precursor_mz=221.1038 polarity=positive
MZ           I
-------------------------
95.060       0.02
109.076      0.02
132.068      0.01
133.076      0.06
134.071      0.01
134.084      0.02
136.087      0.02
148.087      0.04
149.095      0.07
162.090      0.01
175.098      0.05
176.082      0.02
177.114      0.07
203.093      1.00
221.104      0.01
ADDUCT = [M+H]+
CANDIDATE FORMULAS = C10H12N4O2 (+2.3 ppm), C7H13FN4O3 (-2.9 ppm), C10H20OS2 (+4.4 ppm)
FORMULA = C10H12N4O2
SMILES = Cc1cnn(-c2c(C(=O)O)c(C)nn2C)c1
INSTRUMENT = Orbitrap ID-X
COLLISION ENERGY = NCE 30%
